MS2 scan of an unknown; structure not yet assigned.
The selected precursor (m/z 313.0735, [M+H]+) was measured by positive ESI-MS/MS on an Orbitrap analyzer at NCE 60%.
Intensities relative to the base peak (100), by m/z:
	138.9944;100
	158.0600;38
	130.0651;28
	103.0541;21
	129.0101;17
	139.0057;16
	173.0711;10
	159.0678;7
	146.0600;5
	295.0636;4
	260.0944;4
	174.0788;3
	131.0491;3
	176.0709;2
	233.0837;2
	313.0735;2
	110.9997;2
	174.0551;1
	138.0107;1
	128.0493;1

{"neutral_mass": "312.0666", "precursor_ion": "C17H14ClN2O2+", "fragments": "158.0600 C10H8NO+; 138.9944 C7H4ClO+; 130.0651 C9H8N+", "formula": "C17H13ClN2O2", "rdbe": "12", "groups": "amide; benzene ring; pyridine; furan; aryl chloride", "smiles": "O=C(NCc1cncc(-c2ccco2)c1)c1cccc(Cl)c1"}
